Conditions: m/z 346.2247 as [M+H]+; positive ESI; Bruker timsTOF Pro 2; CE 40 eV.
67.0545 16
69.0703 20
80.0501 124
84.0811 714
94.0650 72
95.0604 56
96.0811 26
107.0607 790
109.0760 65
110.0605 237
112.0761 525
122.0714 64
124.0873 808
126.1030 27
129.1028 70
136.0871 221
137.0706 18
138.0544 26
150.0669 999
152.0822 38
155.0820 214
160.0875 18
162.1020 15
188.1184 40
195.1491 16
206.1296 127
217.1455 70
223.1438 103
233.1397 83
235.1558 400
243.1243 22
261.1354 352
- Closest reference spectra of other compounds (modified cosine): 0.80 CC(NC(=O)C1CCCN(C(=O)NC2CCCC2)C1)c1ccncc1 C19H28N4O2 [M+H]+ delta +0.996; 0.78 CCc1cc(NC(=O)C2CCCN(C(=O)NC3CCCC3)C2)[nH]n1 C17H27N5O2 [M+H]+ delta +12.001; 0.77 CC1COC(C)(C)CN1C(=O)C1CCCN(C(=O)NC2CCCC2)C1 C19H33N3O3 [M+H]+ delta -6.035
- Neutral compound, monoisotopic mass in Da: 345.2165
- Best-fit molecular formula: C18H27N5O2
- For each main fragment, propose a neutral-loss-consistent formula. 150.0669 C7H8N3O+; 124.0873 C6H10N3+; 112.0761 C6H10NO+; 107.0607 C6H7N2+; 84.0811 C5H10N+
- In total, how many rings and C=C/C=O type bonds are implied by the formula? 8
- In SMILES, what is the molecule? O=C(NC1CCCC1)N1CCCC(C(=O)N2CCc3[nH]ncc3C2)C1
- Compound: N-cyclopentyl-3-{1H,4H,5H,6H,7H-pyrazolo[4,3-c]pyridine-5-carbonyl}piperidine-1-carboxamide
